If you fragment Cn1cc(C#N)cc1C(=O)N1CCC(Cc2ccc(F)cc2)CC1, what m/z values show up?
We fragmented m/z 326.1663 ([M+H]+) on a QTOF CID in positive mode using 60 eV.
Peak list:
mass_to_charge = np.array([78.034, 83.030, 105.046, 109.046, 115.055, 133.041, 135.061])
intensity = np.array([27, 13, 28, 100, 6, 39, 6])
assignment = ["C5H4N+", "", "", "C7H6F+", "", "C7H5N2O+", "C9H8F+"]
